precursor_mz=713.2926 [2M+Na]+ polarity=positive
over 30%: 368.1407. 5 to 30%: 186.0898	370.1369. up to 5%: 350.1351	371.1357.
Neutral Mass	345.1511
Formula	C18H23N3O2S
Precursor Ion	C36H46N6NaO4S2+
Rdbe	9
Smiles	CCc1cnc(CCNC(=O)N2CCc3ccccc3C2CO)s1
Instrument	Bruker timsTOF Pro 2
Collision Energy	40 eV
Ccs	268.5
